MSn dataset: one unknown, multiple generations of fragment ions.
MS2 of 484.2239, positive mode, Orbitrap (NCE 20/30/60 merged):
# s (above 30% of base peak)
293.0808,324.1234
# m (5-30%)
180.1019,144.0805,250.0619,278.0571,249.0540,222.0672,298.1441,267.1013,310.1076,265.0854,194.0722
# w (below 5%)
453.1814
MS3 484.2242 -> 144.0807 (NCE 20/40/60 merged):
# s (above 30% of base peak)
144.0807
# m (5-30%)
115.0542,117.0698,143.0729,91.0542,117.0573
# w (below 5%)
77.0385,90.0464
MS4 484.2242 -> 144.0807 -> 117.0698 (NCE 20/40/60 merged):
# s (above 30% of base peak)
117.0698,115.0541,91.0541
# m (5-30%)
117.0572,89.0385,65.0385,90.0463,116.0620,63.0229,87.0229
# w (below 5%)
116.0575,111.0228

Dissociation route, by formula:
C29H30N3O4+ -(C19H20N2O4)-> C10H10N+ -(CHN)-> C9H9+
1. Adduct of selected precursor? [M+H]+
2. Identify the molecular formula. C29H29N3O4
3. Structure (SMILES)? c1cccc2c(CCNC(=O)C3c4ccccc4C(=O)N(C)C3c3ccc(OC)c(OC)c3)c[nH]c12
